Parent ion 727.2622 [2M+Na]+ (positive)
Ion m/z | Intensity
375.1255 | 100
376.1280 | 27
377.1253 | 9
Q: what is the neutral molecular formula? C19H20N4OS. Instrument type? Bruker timsTOF Pro 2. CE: 20/40/60 eV combined. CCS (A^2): 273.8.
